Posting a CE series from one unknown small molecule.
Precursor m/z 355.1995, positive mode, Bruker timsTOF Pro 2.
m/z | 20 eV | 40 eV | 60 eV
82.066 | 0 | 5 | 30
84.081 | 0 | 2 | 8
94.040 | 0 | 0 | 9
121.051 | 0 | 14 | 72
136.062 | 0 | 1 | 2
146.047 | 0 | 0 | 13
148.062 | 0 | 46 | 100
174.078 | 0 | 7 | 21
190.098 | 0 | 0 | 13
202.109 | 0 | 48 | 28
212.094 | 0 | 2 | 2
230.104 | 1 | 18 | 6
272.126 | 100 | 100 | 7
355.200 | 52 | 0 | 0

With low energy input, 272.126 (C12H14N7O+) is the prominent product ion; with high energy input, 148.062 (C6H6N5+) is.
Adduct	[M+H]+
Fragments	272.126 C12H14N7O+, 202.109 C10H12N5+, 190.098 C10H12N3O+, 174.078 C8H8N5+, 148.062 C6H6N5+, 146.047 C6H4N5+, 121.051 C5H5N4+, 82.066 C5H8N+
Formula	C17H22N8O
Smiles	NC1(c2noc(C3CCN(c4ccc5nncn5n4)CC3)n2)CCCC1
